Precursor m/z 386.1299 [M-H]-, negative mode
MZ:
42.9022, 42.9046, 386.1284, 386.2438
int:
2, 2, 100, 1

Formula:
C18H19ClFN7
Annotated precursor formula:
C18H18ClFN7-
Which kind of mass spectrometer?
Orbitrap ID-X
Which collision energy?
NCE 20%
